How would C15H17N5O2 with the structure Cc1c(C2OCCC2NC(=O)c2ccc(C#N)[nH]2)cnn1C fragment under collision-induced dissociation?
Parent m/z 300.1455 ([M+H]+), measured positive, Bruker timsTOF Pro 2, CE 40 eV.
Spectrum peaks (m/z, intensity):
86.0604 <39>; 91.0294 <4>; 95.0605 <5>; 97.0764 <32>; 106.0661 <3>; 109.0764 <21>; 112.0396 <3>; 119.0245 <25>
121.0767 <5>; 123.0924 <8>; 133.0760 <3>; 135.0921 <11>; 137.0713 <7>; 137.1024 <11>; 147.0922 <13>; 149.0951 <4>
152.1186 <23>; 164.1188 <33>; 165.1031 <7>; 182.1293 <100>
